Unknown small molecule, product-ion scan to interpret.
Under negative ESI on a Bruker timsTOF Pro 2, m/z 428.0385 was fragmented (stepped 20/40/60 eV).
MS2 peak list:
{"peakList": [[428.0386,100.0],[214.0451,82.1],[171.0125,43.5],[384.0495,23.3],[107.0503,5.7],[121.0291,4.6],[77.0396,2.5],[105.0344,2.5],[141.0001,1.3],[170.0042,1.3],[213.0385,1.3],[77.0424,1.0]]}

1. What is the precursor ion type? [M-H]-
2. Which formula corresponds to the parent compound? C19H15N3O5S2
3. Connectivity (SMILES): COc1ccc(C(=O)O)cc1S(=O)(=O)Nc1ccc(-c2cn3ccsc3n2)cc1
